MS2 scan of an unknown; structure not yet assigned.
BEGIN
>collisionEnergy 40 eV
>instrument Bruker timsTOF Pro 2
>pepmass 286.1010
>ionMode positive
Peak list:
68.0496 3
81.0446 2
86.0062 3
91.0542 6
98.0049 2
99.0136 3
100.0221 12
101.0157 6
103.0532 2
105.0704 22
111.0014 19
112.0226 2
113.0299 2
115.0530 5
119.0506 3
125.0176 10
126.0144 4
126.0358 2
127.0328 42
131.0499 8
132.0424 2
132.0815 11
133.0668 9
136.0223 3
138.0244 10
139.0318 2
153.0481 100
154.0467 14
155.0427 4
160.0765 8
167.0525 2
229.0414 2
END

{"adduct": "[M+H-CH3OH]+", "precursor_ion": "C15H16N3OS+", "fragments": "153.0481 C7H9N2S+; 127.0328 C5H7N2S+; 105.0704 C8H9+", "formula": "C16H19N3O2S", "rdbe": "9", "smiles": "C1CN(c2nccs2)CCN1C(=O)C(OC)c1ccccc1", "name": "2-methoxy-2-phenyl-1-[4-(1,3-thiazol-2-yl)piperazin-1-yl]ethan-1-one"}
